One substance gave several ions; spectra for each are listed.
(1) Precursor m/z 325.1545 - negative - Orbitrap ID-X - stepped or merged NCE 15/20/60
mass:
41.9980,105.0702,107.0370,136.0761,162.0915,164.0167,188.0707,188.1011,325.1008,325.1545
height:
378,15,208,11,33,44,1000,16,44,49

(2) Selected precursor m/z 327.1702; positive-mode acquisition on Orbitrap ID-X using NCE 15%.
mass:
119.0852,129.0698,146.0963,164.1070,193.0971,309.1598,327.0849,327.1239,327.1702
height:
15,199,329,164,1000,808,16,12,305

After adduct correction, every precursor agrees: 326.1618 from 325.1545 as [M-H]-, 326.1629 from 327.1702 as [M+H]+.
1. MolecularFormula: C19H22N2O3
2. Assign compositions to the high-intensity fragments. from the [M+H]+ precursor, 309.1598 C19H21N2O2+, 193.0971 C10H13N2O2+, 164.1070 C10H14NO+, 146.0963 C10H12N+, 129.0698 C10H9+
3. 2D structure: CCOc1ccc(NC(=O)NCC2(O)Cc3ccccc3C2)cc1
